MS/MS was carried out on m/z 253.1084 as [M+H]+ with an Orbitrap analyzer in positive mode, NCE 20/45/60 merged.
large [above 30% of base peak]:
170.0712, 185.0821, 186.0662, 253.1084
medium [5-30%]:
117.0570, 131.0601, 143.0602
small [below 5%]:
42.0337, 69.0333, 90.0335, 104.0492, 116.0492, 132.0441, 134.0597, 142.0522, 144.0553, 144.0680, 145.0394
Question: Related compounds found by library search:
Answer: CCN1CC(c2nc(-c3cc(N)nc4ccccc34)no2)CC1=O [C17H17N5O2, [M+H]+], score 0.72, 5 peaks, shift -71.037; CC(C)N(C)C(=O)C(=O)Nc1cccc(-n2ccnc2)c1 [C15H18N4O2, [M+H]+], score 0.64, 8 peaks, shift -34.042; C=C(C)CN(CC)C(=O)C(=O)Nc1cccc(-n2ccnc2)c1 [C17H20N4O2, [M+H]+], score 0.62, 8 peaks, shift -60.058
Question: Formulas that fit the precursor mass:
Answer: C14H12N4O (0.0 ppm), C10H17FO6 (+0.8 ppm), C11H21FOS2 (-2.6 ppm), C11H13FN4O2 (-4.5 ppm); 6 CHNOPSFCl formulas within 5 ppm
Question: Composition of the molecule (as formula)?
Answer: C14H12N4O
Question: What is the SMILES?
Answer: c1cc(-c2noc(C3CC3)n2)cc(-n2ccnc2)c1
